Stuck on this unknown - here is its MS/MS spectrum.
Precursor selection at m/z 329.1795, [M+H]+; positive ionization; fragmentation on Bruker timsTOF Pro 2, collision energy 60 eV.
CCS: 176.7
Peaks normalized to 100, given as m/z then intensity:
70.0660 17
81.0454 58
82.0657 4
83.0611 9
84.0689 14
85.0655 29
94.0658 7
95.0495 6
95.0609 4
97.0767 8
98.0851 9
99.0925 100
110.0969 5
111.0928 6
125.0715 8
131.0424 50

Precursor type [M+H]+; M(neutral) = 329.1795 - 1.0073 = 328.1722 Da.
formula_candidates=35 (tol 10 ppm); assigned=C15H22F2N4O2; error=+3.5 ppm; rdbe=6
Peak-by-peak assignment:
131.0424 C5H5F2N2+, loss of C10H18N2O2
99.0925 C5H11N2+, loss of C10H12F2N2O2
85.0655 C5H9O+, loss of C10H14F2N4O
84.0689 C4H8N2+, loss of C11H15F2N2O2
70.0660 C4H8N+, loss of C11H15F2N3O2
Assign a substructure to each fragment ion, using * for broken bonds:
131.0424 *Cc1nccn1C(F)F
99.0925 *CN1CCN(*)CC1
85.0655 *C(C)(O)C1CC1
84.0689 *N1CCN(*)CC1
Best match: 2-cyclopropyl-1-(4-{[1-(difluoromethyl)-1H-imidazol-2-yl]methyl}piperazin-1-yl)-2-hydroxypropan-1-one (C15H22F2N4O2), SMILES n1(C(F)F)ccnc1CN1CCN(C(=O)C(C)(O)C2CC2)CC1
